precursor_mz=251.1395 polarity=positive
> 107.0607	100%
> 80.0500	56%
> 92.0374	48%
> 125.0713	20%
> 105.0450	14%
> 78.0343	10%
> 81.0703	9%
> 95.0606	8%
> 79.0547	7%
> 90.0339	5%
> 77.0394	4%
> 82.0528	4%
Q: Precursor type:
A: [M+H]+
Q: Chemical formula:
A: C13H18N2O3
Q: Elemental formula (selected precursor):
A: C13H19N2O3+
Q: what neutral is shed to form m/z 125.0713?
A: C7H10O2
Q: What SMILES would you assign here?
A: Cc1ccc(NC(=O)C(C)(O)C2CCC2)c(O)n1
Q: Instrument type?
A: Bruker timsTOF Pro 2
Q: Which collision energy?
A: 60 eV
Q: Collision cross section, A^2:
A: 158.4
